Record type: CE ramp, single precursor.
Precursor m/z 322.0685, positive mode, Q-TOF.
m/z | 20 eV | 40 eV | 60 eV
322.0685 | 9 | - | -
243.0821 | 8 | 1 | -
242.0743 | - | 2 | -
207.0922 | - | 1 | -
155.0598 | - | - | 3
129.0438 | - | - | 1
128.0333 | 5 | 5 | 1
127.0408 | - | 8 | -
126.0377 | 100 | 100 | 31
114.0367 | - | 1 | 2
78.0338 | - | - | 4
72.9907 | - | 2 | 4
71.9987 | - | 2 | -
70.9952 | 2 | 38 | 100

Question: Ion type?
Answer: [M+H]+
Question: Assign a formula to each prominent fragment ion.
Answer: 126.0377 C6H8NS+
Question: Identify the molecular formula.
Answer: C14H15N3O2S2
Question: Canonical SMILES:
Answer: C(C)c1nc(CN(c2ccc(C#N)cc2)S(C)(=O)=O)cs1
